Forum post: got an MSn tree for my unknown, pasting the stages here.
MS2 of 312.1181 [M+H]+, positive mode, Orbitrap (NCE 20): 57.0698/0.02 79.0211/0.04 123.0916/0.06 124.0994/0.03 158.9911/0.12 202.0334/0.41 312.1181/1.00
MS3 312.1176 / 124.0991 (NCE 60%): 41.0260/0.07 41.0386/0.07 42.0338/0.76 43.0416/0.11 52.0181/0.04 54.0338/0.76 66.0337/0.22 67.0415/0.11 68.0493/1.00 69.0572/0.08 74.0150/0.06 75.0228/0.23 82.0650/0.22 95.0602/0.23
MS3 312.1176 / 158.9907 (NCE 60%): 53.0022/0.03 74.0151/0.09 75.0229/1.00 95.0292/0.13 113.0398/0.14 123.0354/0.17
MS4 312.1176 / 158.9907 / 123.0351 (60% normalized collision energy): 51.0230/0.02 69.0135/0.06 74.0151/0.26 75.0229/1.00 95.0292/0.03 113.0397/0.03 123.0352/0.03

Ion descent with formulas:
C14H19FN3O2S+, minus C7H7FNO2S gives C7H12N2+
C14H19FN3O2S+, minus C8H15N3 gives C6H4FO2S+
Formula: C14H18FN3O2S
Smiles: CCn1cc(CN(C)S(=O)(=O)c2ccc(F)cc2)c(C)n1
